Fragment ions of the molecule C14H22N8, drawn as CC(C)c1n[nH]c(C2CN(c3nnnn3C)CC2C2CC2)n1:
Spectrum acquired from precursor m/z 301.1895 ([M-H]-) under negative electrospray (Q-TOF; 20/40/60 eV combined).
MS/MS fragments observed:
| Product m/z | I | label |
| :-: | :-: | :-: |
| 160.088 | 18 | C9H10N3- |
| 174.103 | 8 | C10H12N3- |
| 176.120 | 48 | C10H14N3- |
| 190.135 | 12 | C11H16N3- |
| 217.146 | 31 | C12H17N4- |
| 219.162 | 6 | C12H19N4- |
| 244.157 | 10 |  |
| 301.190 | 100 | C14H21N8- |
Ion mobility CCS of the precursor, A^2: 178.3
